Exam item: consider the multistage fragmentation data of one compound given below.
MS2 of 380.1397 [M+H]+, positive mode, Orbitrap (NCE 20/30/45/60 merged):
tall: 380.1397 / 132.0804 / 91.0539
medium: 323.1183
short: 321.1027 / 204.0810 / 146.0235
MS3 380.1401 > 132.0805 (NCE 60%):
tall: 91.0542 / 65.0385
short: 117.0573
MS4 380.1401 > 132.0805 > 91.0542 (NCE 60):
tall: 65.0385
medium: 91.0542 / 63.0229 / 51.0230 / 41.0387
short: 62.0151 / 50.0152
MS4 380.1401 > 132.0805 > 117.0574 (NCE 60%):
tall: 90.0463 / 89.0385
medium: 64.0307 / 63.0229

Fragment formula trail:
C24H18N3O2+ -(C15H8N2O2)-> C9H10N+ -(C2H3N)-> C7H7+
C24H18N3O2+ -(C15H8N2O2)-> C9H10N+ -(CH3)-> C8H7N+
Determine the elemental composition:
C24H17N3O2
Structure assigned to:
Benzomalvin B
Q: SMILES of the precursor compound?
CN1C(=O)c2ccccc2-n2c(nc3ccccc3c2=O)C1=Cc1ccccc1
Taxonomic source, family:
Trichocomaceae
